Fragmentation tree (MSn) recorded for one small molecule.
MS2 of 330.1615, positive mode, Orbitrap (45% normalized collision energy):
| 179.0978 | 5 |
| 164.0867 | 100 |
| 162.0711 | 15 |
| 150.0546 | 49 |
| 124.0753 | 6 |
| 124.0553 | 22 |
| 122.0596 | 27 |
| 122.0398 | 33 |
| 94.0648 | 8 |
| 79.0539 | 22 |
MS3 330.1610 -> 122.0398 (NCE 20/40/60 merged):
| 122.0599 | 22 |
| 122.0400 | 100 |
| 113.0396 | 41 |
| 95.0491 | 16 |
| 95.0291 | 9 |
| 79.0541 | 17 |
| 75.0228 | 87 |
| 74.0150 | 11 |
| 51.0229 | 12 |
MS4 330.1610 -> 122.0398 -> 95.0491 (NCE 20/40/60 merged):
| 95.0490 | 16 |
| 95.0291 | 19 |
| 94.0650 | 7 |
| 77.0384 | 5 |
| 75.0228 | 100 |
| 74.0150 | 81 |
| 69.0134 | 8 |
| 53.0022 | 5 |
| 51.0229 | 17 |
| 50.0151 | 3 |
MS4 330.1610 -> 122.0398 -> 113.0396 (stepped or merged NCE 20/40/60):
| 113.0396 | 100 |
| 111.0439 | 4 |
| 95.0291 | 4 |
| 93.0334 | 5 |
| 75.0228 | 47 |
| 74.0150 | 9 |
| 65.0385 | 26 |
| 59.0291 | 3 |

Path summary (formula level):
C18H21FN3O2+ -(C11H16N2O2)-> C7H5FN+
Adduct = [M+H]+
Formula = C18H20FN3O2
Smiles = C(=O)(NC1CCN(c2ccccc2F)C1)c1cc(CC)[nH]c(=O)c1
